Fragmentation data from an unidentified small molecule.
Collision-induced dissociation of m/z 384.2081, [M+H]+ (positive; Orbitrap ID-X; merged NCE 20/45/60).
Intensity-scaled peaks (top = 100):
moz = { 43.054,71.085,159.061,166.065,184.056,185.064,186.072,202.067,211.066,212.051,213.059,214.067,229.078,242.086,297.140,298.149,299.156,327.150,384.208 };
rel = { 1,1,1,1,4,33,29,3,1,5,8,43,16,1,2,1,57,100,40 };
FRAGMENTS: 327.150 C19H20FN2O2+, 299.156 C18H20FN2O+, 214.067 C13H9FNO+, 186.072 C12H9FN+, 185.064 C12H8FN+
FORMULA: C22H26FN3O2
RDBE: 11
SMILES: Cc1c(F)cc(C(=O)NC2CC2)cc1-c1ccc(C(=O)NCC(C)(C)C)cn1
NAME: Losmapimod
